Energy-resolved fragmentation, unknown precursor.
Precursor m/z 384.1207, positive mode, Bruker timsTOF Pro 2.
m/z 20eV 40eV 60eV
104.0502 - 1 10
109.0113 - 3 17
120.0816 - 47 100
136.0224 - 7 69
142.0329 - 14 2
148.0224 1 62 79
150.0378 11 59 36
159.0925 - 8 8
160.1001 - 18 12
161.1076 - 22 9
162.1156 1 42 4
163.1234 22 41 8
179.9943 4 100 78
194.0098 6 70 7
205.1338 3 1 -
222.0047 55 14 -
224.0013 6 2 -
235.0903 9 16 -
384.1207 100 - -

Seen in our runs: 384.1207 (C20H22N3OS2+) tops the low-energy scan, 120.0816 (C8H10N+) tops the high-energy scan.
What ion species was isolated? [M+H]+. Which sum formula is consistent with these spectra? C20H21N3OS2. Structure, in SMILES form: O=C(CSCc1nc2ccccc2s1)N1CCN(c2ccccc2)CC1.
